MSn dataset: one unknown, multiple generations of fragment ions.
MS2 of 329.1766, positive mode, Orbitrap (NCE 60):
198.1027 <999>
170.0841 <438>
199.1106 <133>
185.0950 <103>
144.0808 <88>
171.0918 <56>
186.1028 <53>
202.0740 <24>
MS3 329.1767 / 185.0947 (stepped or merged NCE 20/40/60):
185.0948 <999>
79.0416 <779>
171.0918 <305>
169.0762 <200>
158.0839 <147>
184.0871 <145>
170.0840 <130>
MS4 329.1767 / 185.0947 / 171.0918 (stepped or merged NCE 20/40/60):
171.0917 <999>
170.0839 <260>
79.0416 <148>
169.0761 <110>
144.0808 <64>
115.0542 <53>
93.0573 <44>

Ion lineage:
C21H21N4+, minus C10H10N gives C11H11N3+, minus N gives C11H11N2+
Name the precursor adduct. [M+H]+
Formula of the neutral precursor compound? C21H20N4
Enter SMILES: c1ccc2c(CCNc3ccc(Nc4ccncc4)cc3)c[nH]c2c1
What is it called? Serdemetan
